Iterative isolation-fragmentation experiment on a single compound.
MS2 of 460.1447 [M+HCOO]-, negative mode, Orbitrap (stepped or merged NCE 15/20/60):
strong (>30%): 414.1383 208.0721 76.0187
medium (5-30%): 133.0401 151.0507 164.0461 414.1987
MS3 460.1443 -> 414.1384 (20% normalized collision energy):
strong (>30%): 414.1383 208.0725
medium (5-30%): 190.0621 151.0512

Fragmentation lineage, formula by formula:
C21H20F2N5O5- -(CH2O2)-> C20H18F2N5O3-
{"formula": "C20H19F2N5O3", "smiles": "Cn1c(=O)c2cc(C(=O)NC3CCN(c4ccc(F)cc4F)C3)cnc2n(C)c1=O"}
